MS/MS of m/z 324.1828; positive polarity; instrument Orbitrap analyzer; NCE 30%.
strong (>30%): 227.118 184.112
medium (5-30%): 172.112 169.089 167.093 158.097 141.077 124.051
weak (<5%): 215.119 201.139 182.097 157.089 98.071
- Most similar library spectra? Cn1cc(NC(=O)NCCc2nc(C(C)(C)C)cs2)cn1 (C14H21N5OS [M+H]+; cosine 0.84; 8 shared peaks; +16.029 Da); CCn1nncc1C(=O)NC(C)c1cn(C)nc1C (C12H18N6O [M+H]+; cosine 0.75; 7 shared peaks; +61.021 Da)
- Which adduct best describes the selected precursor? [M+H]+
- Determine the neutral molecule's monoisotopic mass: 323.1746
- What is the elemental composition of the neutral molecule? C18H21N5O
- Interpreted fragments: 227.118 C14H15N2O+, 184.112 C13H14N+, 172.112 C12H14N+, 169.089 C12H11N+, 167.093 C7H11N4O+, 158.097 C11H12N+, 141.077 C5H9N4O+, 124.051 C5H6N3O+
